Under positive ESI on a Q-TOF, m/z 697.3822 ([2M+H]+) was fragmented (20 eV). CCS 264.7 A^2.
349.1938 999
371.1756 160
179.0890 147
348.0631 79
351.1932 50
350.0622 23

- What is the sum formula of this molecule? C19H28N2O2S
- double_bond_equivalents: 7
- Compound: 1-acetyl-N-{1-[4-(propan-2-ylsulfanyl)phenyl]ethyl}piperidine-4-carboxamide
- What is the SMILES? CC(=O)N1CCC(C(=O)NC(C)c2ccc(SC(C)C)cc2)CC1
